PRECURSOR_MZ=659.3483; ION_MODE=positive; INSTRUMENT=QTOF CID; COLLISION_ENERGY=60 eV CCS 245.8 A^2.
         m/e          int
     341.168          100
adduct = [2M+Na]+
formula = C15H22N6O2
